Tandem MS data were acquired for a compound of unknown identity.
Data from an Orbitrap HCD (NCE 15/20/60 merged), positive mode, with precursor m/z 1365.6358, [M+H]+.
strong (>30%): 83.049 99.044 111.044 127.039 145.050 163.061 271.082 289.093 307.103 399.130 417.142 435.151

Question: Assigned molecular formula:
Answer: C64H100O31
Question: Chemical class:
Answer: Prenol lipids
Question: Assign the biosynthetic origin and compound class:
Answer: Terpenoids / Triterpenoids / Oleanane triterpenoids
Question: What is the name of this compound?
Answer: Tubeimoside III
Question: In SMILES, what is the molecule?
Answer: CC1OC2OC3C(OCC(O)C3O)OC(=O)C34CCC(C)(C)CC3C3=CCC5C6(C)CC(O)C(OC7OC(CO)C(O)C(O)C7OC7OC(COC(=O)CC(C)(O)CC(=O)OC1C(OC1OCC(O)C(O)C1O)C2O)C(O)C(O)C7O)C(C)(CO)C6CCC5(C)C3(C)CC4O
Question: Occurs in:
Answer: Bolbostemma paniculatum
